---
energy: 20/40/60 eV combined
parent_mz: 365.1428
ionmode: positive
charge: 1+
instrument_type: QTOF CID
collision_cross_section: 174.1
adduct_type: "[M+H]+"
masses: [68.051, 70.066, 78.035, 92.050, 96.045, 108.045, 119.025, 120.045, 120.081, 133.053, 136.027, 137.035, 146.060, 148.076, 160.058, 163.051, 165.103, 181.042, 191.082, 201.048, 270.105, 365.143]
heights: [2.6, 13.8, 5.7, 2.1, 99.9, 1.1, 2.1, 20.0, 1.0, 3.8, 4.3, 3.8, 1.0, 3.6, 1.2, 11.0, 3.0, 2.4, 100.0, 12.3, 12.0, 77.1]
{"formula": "C17H18F2N4O3", "smiles": "O=C(Nc1cccnc1OCC(F)F)N1CCC(Oc2cccnc2)C1"}
